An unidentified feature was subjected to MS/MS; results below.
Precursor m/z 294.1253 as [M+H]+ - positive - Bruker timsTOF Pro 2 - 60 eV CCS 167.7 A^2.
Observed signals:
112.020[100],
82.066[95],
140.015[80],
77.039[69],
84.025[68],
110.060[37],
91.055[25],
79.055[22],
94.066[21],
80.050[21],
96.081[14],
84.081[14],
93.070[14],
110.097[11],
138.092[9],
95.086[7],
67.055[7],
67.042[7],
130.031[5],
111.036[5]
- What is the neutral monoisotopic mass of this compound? 293.1176
- Identify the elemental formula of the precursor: C14H17FN3O3+
- Determine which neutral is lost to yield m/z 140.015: C8H14N2O
- Provide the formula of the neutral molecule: C14H16FN3O3
- Structure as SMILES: O=C1CCC(NC(=O)c2cc(F)cnc2O)C2(CCC2)N1
